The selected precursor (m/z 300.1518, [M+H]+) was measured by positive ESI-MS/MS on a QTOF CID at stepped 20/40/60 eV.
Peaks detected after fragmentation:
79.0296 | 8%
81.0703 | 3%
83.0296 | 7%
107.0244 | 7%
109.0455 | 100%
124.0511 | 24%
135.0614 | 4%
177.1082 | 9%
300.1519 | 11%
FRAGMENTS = 177.1082 C12H14F+; 124.0511 C5H6N3O+; 109.0455 C7H6F+; 107.0244 C5H3N2O+; 79.0296 C4H3N2+
DIAGNOSTIC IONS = 109.0455 = fluorobenzyl
FORMULA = C17H18FN3O
SMILES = O=C(NCC1(c2ccc(F)cc2)CCCC1)c1cnccn1
